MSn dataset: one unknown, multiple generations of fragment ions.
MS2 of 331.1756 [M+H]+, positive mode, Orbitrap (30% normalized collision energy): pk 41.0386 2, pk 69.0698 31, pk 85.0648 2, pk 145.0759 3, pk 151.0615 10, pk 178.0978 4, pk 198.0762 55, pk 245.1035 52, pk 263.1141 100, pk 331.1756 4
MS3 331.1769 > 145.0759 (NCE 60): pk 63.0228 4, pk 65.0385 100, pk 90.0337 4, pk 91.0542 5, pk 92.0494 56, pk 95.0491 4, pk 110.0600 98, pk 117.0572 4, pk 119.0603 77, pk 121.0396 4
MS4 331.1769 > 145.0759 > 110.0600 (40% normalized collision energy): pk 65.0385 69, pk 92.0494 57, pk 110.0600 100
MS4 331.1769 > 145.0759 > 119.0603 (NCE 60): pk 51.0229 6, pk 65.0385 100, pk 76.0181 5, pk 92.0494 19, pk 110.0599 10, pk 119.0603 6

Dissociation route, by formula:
C17H23N4O3+ -(C8H14N2O3)-> C9H9N2+ -(C2H2)-> C7H7N2+
{"formula": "C17H22N4O3", "smiles": "CC(C1CC1)n1nccc1NC(=O)c1coc(C2CCOCC2)n1"}
